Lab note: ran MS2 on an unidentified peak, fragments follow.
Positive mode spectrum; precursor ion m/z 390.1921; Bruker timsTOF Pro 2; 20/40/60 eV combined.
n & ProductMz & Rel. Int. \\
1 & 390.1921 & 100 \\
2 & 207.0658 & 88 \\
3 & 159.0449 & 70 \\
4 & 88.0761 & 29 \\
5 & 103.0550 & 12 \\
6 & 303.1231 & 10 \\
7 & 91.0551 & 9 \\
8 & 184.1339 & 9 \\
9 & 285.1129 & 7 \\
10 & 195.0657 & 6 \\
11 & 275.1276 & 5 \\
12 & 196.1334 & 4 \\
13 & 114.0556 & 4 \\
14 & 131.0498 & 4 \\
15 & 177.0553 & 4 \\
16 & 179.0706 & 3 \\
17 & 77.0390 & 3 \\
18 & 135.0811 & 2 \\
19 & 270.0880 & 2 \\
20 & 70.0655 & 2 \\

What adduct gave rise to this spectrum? [M+H]+. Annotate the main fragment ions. 303.1231 C17H19O5+, 207.0658 C11H11O4+, 159.0449 C10H7O2+, 103.0550 C8H7+, 88.0761 C4H10NO+. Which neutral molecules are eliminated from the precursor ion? C4H9NO (morpholine) to 303.1231. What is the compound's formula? C21H27NO6. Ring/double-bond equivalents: 9. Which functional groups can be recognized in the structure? lactone, amide, phenol, methoxy, benzene ring, morpholine. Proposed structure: COc1c(C)c2c(c(O)c1CC=C(C)CCC(=O)N1CCOCC1)C(=O)OC2.
